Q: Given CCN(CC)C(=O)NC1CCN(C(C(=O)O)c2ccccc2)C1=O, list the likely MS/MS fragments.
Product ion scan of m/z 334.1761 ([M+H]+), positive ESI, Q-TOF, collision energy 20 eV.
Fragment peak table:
strong (>30%): 100.0765 161.1082 189.1027 215.0820 217.0974 261.0871 288.1712 334.1768
medium (5-30%): 72.0446 74.0967 135.0445 260.1763
weak (<5%): 118.0661 132.0823 243.0771 316.1653
